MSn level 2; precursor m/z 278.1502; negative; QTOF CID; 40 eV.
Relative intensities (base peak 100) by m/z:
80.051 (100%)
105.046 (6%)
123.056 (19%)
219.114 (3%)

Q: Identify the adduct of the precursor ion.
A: [M-H]-
Q: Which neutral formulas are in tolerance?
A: C14H21N3O3 (-2.9 ppm), C12H20F3N3O (+5.8 ppm), C15H19F2N3 (+9.9 ppm); 12 CHNOPSFCl formulas within 10 ppm
Q: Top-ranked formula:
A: C14H21N3O3
Q: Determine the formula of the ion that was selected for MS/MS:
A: C14H20N3O3-
Q: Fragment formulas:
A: 219.114 C12H15N2O2-, 123.056 C6H7N2O-, 105.046 C6H5N2-, 80.051 C5H6N-
Q: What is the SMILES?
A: Cc1[nH]ccc1C(=O)NC(CC(N)=O)C1CCOCC1
